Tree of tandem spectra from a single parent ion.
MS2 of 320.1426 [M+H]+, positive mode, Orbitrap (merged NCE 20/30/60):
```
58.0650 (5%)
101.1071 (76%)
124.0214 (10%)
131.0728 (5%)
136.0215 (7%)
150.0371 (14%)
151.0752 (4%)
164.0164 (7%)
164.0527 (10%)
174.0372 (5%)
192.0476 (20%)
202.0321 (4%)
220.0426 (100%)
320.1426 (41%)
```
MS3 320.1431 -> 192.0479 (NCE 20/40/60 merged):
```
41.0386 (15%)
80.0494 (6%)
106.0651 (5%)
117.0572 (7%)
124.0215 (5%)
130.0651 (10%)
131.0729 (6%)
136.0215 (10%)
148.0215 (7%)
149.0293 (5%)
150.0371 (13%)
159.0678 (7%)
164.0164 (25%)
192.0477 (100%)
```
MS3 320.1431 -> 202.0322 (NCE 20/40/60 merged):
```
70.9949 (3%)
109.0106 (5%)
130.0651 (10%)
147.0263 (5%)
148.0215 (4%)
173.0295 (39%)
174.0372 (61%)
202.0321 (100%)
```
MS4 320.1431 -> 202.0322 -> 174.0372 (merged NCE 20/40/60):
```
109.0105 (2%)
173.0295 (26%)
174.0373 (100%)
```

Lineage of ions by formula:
C16H22N3O2S+ -(C6H12N2O)-> C10H10NOS+
C16H22N3O2S+ -(C5H14N2O)-> C11H8NOS+ -(CO)-> C10H8NS+
formula: C16H21N3O2S
smiles: C1CN(C(=O)CC2CSc3ccccc3NC2=O)CCN1C
